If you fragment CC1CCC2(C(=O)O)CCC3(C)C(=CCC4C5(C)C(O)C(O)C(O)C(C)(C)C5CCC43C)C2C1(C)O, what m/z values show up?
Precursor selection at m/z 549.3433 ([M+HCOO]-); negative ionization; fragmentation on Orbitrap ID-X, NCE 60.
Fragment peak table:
44.9979  4 CHO2-
71.0498  11 C4H7O-
225.1634  5 C17H21-
367.2628  4 C25H35O2-
377.2841  5 C27H37O-
393.3135  8 C28H41O-
409.3100  5 C28H41O2-
419.2932  11 C29H39O2-
421.3091  100 C29H41O2-
437.3030  6 C29H41O3-
439.3203  20 C29H43O3-
443.3136  8 C28H43O4-
485.3250  28 C30H45O5-
503.3373  13 C30H47O6-
